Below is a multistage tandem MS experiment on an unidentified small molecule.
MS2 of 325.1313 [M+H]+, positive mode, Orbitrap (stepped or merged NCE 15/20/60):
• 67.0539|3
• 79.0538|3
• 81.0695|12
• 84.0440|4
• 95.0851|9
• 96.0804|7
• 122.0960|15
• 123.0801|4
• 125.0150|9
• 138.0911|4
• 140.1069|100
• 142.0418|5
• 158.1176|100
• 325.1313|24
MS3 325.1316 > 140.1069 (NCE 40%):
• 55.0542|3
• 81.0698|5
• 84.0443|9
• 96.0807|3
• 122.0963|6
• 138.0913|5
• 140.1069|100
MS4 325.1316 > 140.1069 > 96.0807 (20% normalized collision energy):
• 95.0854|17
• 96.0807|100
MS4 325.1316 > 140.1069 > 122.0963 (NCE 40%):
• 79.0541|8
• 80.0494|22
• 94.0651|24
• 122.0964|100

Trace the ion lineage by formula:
C16H22ClN2O3+ -(C8H8ClNO2)-> C8H14NO+ -(C2H4O)-> C6H10N+
C16H22ClN2O3+ -(C8H8ClNO2)-> C8H14NO+ -(H2O)-> C8H12N+
1. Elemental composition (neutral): C16H21ClN2O3
2. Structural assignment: O=C(O)CCC1CCCCN1C(=O)NCc1cccc(Cl)c1
